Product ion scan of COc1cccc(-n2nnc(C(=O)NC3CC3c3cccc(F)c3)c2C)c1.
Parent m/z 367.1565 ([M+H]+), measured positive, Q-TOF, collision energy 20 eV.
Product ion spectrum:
# mass	RelativeIntensity
135.0609	44
147.0679	11
148.0760	83
160.0760	55
162.0906	38
173.0475	19
188.0709	74
189.0820	12
216.0770	100
217.0870	19
233.1038	11
234.0900	9
245.1038	14
296.1348	8
339.1512	16
367.1570	20
CCS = 194.0
